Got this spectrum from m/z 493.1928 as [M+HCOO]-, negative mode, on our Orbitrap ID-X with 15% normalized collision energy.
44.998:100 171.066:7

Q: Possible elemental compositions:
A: C22H29FN4O3S (+0.4 ppm), C24H30ClF5 (-2.3 ppm), C20H36Cl2F2O4 (-2.8 ppm), C12H30FN8O7P (-2.9 ppm), C19H35F3O4S2 (+3.8 ppm); 94 CHNOPSFCl formulas within 5 ppm
Q: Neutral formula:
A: C22H29FN4O3S
Q: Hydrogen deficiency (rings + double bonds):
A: 10
Q: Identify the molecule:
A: 1-(2-FLUOROPHENYL)-4-{1-METHYL-4-[(4-METHYLPIPERIDIN-1-YL)SULFONYL]-1H-PYRROLE-2-CARBONYL}PIPERAZINE
Q: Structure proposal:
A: CC1CCN(S(=O)(=O)c2cc(C(=O)N3CCN(c4ccccc4F)CC3)n(C)c2)CC1
